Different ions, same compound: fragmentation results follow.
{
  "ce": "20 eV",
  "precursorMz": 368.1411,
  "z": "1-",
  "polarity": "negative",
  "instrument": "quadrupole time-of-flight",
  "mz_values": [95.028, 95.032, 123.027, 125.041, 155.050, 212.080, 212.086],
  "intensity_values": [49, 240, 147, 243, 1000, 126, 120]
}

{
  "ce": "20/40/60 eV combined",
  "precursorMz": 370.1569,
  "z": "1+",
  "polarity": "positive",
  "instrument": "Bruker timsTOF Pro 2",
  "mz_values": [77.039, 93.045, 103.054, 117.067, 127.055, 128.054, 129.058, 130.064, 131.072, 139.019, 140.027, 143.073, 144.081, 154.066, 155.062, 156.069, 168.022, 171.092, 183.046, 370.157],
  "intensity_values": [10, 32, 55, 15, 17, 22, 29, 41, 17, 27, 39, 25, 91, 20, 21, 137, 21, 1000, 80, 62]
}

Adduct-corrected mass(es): 369.1484 from 368.1411 as [M-H]-; 369.1496 from 370.1569 as [M+H]+.
Formula: C20H20FN3O3
Fragments: from the [M+H]+ precursor, 183.046 C9H8FO3+; 156.069 C10H8N2+; 130.064 C9H8N+; 103.054 C8H7+
Smiles: COc1ccc(F)c(C(=O)NC(C)c2ccccc2-n2cccn2)c1OC
